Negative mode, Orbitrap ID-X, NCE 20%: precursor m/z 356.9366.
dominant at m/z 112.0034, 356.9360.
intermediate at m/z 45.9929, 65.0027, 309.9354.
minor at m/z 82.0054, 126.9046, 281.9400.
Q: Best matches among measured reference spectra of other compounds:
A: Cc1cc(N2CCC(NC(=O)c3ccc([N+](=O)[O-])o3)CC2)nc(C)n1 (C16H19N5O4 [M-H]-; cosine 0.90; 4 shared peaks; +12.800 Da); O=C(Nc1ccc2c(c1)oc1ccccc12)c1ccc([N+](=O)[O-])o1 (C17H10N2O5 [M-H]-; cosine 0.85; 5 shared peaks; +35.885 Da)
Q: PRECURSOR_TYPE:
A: [M-H]-
Q: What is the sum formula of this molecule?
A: C11H7IN2O4
Q: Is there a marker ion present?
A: 126.9046 = iodide
Q: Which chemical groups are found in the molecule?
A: amide, nitro, benzene ring, furan
Q: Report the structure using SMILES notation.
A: O=C(Nc1ccc(I)cc1)c1ccc([N+](=O)[O-])o1
